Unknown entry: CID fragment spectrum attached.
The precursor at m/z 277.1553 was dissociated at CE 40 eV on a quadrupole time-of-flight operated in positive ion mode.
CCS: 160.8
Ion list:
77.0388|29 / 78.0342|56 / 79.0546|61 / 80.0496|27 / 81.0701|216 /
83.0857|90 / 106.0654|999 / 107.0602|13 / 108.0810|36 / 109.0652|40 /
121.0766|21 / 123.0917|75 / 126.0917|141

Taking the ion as [M+H]+, the neutral mass is 277.1553 - 1.0073 = 276.1480 Da.
Within 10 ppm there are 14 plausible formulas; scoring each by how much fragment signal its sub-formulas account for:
C8H20N8OS -0.2 ppm, 100%
C15H20N2O3 +2.3 ppm, 100%
C9H21N6O2P +6.0 ppm, 100%
Rather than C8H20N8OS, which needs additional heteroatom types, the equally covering C15H20N2O3 is selected (+2.3 ppm, RDBE 7).
Breaking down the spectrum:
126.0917 C7H12NO+, loss of C8H9NO2
123.0917 C7H11N2+, loss of C8H10O3
106.0654 C7H8N+, loss of C8H13NO3
83.0857 C6H11+, loss of C9H10N2O3
81.0701 C6H9+, loss of C9H12N2O3
Structural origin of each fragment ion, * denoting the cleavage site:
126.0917 *NC(=O)C1CCC(*)CC1
123.0917 *NC(C)c1cccnc1
106.0654 *C(C)c1cccnc1
83.0857 *C1CCC(*)CC1
Everything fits CC(NC(=O)C1CCC(C(=O)O)CC1)c1cccnc1, a C15H20N2O3 molecule.
